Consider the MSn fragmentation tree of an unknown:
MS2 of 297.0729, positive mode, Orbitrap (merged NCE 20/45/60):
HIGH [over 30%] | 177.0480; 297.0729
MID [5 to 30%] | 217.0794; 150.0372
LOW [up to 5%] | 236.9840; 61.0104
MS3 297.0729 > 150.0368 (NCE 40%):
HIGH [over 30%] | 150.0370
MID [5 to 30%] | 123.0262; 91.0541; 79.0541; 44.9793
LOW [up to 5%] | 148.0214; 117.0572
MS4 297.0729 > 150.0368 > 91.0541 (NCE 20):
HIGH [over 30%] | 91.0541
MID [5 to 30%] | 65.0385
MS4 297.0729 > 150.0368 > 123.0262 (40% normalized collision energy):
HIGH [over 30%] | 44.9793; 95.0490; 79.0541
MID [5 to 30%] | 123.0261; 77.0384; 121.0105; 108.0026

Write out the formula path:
C13H17N2O2S2+ -(C5H9NO2S)-> C8H8NS+ -(CHNS)-> C7H7+
C13H17N2O2S2+ -(C5H9NO2S)-> C8H8NS+ -(CHN)-> C7H7S+
{"adduct": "[M+H]+", "formula": "C13H16N2O2S2", "smiles": "Cc1cccc2nc(N3CCC(S(C)(=O)=O)C3)sc12"}
